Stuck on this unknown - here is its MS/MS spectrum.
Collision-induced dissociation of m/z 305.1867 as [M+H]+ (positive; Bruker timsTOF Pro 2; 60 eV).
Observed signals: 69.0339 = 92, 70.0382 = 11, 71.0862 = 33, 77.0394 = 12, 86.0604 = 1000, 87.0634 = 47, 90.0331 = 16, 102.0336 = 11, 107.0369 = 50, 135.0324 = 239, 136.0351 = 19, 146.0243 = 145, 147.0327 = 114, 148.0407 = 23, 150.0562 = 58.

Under [M+H]+, neutral M equals 305.1867 - 1.0073 = 304.1794 Da.
Accurate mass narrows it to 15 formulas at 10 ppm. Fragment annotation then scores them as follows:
C10H24N8OS +0.1 ppm, 88%
C17H24N2O3 +2.4 ppm, 94%
C12H25ClN6O +5.2 ppm, 91%
C11H25N6O2P +5.8 ppm, 90%
Selected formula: C17H24N2O3 (error +2.4 ppm, RDBE 7).
Can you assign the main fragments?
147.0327 C8H5NO2+, loss of C9H20NO
146.0243 C8H4NO2+, loss of C9H21NO
135.0324 C7H5NO2+, loss of C10H20NO
86.0604 C4H8NO+, loss of C13H17NO2
69.0339 C4H5O+, loss of C13H20N2O2
Annotated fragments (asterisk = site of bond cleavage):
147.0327 *Oc1ccc(C#N)cc1OC
146.0243 *Oc1ccc(C#N)cc1OC
135.0324 *Oc1ccc(C#N)cc1O*
69.0339 *CCCC(*)=O
Which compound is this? 4-(4-cyano-2-methoxyphenoxy)-N-(2-methylbutan-2-yl)butanamide, C17H24N2O3, SMILES CCC(C)(C)NC(=O)CCCOc1ccc(C#N)cc1OC.
